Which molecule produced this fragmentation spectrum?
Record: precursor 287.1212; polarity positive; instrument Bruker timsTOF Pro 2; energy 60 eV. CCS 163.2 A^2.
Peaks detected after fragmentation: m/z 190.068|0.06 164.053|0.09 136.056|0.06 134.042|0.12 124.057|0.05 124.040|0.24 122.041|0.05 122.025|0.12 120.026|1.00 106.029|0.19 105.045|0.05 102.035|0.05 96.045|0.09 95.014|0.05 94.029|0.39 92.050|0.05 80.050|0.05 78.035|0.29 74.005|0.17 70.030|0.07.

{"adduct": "[M+H]+", "formula": "C13H16F2N2O3", "groups": "amide, pyridine", "smiles": "c1nc(OCC)ccc1C(=O)N1CCOCC(F)(F)C1"}
